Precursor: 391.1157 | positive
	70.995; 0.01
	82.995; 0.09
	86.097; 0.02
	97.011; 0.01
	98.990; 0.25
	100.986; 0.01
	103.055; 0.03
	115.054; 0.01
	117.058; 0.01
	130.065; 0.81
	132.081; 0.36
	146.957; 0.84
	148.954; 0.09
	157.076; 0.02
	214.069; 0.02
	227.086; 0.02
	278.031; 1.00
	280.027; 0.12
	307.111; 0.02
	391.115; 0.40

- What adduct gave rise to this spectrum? [M+H]+
- Formula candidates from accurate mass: C19H22N2O3S2 (+3.2 ppm), C13H15N10O3P (+4.6 ppm), C11H25Cl2N6O3P (-4.8 ppm), C11H20F6N2O4S (+9.3 ppm); 166 CHNOPSFCl formulas within 10 ppm
- Formula: C19H22N2O3S2
- Main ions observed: 278.031 C13H12NO2S2+, 146.957 C4H3O2S2+, 130.065 C9H8N+
- Sum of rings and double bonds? 10
- Molecular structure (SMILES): O=C(NCC1CCC1)C1Cc2ccccc2CN1S(=O)(=O)c1cccs1
- Instrument: Bruker timsTOF Pro 2
- Which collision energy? 20/40/60 eV combined
- Collision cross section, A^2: 185.4
